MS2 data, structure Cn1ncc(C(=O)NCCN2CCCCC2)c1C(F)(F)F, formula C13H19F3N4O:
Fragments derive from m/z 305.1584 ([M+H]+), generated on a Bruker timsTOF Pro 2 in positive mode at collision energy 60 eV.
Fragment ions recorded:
101.020:4 107.049:2 134.036:100 154.042:11 156.038:5 177.028:31 180.057:5 218.054:3
